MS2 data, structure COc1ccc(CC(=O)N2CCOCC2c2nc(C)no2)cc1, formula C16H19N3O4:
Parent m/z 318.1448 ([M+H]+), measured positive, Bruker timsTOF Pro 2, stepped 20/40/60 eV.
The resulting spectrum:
# STRONG (> 30 %)
121.066 86.061
# MEDIUM (5–30 %)
170.093
# WEAK (≤ 5 %)
91.055 77.040 78.047 318.145 234.113
